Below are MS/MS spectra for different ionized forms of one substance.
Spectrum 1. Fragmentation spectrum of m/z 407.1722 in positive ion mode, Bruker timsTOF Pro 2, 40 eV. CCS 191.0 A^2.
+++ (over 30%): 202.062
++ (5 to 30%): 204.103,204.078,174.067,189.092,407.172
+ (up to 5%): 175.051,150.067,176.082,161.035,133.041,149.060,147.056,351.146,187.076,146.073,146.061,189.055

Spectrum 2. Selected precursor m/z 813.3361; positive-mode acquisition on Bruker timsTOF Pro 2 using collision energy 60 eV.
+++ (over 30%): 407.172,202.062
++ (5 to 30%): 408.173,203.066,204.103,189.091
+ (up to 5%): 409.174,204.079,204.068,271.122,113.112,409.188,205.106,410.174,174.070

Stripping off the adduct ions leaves 406.1649 from 407.1722 as [M+H]+, 406.1644 from 813.3361 as [2M+H]+.
{"formula": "C22H22N4O4", "fragments": "from the [M+H]+ precursor, 204.103 C12H14NO2+, 204.078 C10H10N3O2+, 202.062 C10H8N3O2+, 189.092 C12H13O2+, 174.067 C9H8N3O+", "smiles": "O1CCOc2cccc(C3CCCN3C(=O)c3ccc(=O)n(-c4cnn(C)c4)c3)c21"}
